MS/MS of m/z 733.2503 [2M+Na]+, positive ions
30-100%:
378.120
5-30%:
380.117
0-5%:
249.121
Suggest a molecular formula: C16H22ClN3O4. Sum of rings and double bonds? 7. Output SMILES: COC1CCCCN(CC(=O)NCCOc2ncccc2Cl)C1=O. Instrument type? Bruker timsTOF Pro 2. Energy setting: 40 eV. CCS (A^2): 257.9.
